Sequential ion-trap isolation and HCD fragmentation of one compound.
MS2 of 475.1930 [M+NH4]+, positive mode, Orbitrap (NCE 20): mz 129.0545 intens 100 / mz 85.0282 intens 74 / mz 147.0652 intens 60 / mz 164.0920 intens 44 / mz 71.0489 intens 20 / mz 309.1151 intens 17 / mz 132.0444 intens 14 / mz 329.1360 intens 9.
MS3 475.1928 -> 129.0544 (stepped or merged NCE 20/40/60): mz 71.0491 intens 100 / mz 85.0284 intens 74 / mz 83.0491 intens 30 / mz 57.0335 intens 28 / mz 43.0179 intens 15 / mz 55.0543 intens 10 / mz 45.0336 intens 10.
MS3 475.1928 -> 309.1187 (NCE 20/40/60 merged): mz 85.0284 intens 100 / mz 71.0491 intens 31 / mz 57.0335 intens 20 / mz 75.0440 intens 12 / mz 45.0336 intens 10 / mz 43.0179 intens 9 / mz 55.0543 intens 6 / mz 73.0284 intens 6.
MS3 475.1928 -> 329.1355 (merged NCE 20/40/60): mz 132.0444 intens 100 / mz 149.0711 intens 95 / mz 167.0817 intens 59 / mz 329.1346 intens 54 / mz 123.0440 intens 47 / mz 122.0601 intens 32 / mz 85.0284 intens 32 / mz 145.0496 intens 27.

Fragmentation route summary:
C20H31N2O11+ -(C14H22N2O8)-> C6H9O3+
C20H31N2O11+ -(C8H10N2O2)-> C12H21O9+
- What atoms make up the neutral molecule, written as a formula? C20H27NO11
- Into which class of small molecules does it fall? Organic oxygen compounds > Organooxygen compounds > Carbohydrates and carbohydrate conjugates
- Which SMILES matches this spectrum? Oc1ccc(C(C#N)OC2OC(CO)C(O)C(O)C2OC2OC(C)C(O)C(O)C2O)cc1
